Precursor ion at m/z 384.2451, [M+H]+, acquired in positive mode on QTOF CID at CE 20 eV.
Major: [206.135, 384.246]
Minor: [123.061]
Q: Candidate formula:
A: C23H30FN3O
Q: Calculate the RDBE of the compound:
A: 10
Q: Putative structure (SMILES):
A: CN(C)C(=O)Cc1ccc(NC2CCN(CCc3ccc(F)cc3)CC2)cc1
Q: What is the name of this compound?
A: 2-[4-({1-[2-(4-fluorophenyl)ethyl]piperidin-4-yl}amino)phenyl]-N,N-dimethylacetamide
